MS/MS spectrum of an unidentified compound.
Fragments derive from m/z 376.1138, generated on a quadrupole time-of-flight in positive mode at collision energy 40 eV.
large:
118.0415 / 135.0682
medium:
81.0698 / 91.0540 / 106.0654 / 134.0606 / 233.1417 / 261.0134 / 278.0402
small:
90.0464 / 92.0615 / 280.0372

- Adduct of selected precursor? [M+H]+
- neutral_monoisotopic_mass: 375.1060
- Are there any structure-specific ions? 91.0540 = benzyl/tropylium
- So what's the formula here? C20H22ClNO2S
- Putative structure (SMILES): O=C(NC1CCC(O)CC1)c1ccc(CSc2ccc(Cl)cc2)cc1
